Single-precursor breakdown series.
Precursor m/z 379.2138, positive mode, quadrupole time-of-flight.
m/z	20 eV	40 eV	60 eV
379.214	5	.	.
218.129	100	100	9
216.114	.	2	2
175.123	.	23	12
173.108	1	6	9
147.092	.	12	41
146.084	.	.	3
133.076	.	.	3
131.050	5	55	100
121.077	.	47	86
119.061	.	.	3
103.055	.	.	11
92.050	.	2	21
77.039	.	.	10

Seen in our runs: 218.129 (C12H16N3O+) tops the low-energy scan, 131.050 (C9H7O+) tops the high-energy scan.
Question: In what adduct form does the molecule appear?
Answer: [M+H]+
Question: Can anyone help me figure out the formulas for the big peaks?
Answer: 218.129 C12H16N3O+; 175.123 C11H15N2+; 147.092 C9H11N2+; 131.050 C9H7O+; 121.077 C7H9N2+; 103.055 C8H7+; 92.050 C6H6N+
Question: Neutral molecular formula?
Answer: C22H26N4O2
Question: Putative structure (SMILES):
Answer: c1(C)ccc(N2CCC(NC(=O)N(C)Cc3cc4ccccc4o3)CC2)nc1
